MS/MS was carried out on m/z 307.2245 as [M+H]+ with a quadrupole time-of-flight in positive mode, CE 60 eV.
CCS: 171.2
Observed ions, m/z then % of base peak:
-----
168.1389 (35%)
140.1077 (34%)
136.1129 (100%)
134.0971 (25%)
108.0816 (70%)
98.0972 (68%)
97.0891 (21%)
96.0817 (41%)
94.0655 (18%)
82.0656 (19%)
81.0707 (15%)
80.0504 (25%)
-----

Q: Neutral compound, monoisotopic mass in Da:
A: 306.2168
Q: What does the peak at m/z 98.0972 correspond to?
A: C6H12N+
Q: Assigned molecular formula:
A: C15H26N6O
Q: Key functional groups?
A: methoxy, secondary amine, tertiary amine, pyrrolidine
Q: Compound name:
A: (1R,2S)-N-[(1-cyclopropyl-1H-1,2,3,4-tetrazol-5-yl)methyl]-2-(3-methoxypyrrolidin-1-yl)cyclopentan-1-amine
Q: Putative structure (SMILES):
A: COC1CCN(C2CCCC2NCc2nnnn2C2CC2)C1
